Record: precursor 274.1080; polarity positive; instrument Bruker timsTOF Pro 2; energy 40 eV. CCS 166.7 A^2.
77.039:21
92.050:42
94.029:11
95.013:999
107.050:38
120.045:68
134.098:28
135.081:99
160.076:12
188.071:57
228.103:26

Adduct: [M+H]+
Formula: C15H15NO4
Fragments: 135.081 C9H11O+; 120.045 C7H6NO+; 95.013 C5H3O2+
Smiles: CC(C)(C(=O)O)c1ccc(NC(=O)c2ccoc2)cc1
